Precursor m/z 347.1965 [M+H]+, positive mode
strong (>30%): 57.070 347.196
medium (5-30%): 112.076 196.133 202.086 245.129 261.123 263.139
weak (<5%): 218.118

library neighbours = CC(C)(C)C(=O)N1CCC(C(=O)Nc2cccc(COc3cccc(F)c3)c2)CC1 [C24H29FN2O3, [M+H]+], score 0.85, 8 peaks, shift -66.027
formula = C19H26N2O4
fragments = 245.129 C14H17N2O2+; 196.133 C11H18NO2+; 57.070 C4H9+
smiles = CC(C)(C)C(=O)N1CCC(C(=O)Nc2ccc3c(c2)OCCO3)CC1
instrument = Orbitrap ID-X
collision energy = NCE 20
